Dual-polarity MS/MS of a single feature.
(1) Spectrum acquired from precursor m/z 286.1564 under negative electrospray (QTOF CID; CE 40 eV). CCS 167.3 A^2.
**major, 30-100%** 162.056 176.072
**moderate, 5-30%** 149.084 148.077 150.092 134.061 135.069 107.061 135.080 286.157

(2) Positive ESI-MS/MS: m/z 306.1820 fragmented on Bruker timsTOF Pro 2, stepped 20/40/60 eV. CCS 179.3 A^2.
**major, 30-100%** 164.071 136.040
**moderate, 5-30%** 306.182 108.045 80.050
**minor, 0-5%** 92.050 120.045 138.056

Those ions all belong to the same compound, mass 305.1742 from 286.1564 as [M-H-H2O]-; 305.1747 from 306.1820 as [M+H]+.
{"formula": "C16H23N3O3", "fragments": "from the [M+H]+ precursor, 164.071 C9H10NO2+; 136.040 C7H6NO2+; 108.045 C6H6NO+; 92.050 C6H6N+; 80.050 C5H6N+", "smiles": "CCOc1nc(C)ccc1C(=O)N1CC2OCCN(C)C2C1"}
